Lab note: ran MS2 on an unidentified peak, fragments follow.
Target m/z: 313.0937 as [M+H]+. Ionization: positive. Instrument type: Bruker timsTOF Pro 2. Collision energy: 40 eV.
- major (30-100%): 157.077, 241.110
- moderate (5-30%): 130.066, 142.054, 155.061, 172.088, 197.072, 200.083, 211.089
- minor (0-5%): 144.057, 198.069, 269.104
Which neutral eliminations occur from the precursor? CO2 (carbon dioxide) to 269.104. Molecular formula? C15H12N4O4. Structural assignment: Cc1nn2c(nc1=O)-c1ccccc1N1C(=O)CCC12C(=O)O.
